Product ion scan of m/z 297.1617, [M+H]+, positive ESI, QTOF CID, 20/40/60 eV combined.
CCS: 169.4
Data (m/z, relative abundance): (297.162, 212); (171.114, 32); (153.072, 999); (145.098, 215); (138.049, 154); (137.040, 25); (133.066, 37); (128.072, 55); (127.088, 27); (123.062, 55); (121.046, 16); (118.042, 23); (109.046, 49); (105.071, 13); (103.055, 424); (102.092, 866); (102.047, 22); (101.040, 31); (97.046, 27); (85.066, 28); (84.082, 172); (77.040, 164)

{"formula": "C15H21FN2O3", "smiles": "COc1cccc(F)c1C(C)NC(=O)N1CCCC1CO"}
